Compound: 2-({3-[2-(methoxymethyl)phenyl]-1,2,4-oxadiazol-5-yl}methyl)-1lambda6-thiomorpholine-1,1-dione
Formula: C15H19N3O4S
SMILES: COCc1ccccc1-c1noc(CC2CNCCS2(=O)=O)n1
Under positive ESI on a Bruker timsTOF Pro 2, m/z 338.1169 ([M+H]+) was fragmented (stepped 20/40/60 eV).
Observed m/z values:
82.066:10[C5H8N+] 108.045:7 112.040:8 116.050:32 117.058:8 131.061:22[C8H7N2+] 133.076:40[C8H9N2+] 148.043:23[C5H10NO2S+] 149.071:10[C8H9N2O+] 157.076:20[C10H9N2+] 159.054:7[C9H7N2O+] 185.071:16[C11H9N2O+] 186.079:30 224.119:14[C14H14N3+] 225.124:10 306.091:100[C14H16N3O3S+]
Ion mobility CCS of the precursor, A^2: 169.1
